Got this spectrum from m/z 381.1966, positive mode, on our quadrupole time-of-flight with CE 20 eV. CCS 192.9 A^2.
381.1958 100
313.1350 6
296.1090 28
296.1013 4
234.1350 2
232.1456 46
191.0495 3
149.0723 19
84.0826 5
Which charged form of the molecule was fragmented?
[M+H]+
What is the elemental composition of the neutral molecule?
C18H28N4O3S
Propose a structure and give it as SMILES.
O=C(c1[nH]nc2c1CCCC2)N1CCCC(S(=O)(=O)NC2CCCC2)C1
Common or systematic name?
N-cyclopentyl-1-(4,5,6,7-tetrahydro-2H-indazole-3-carbonyl)piperidine-3-sulfonamide
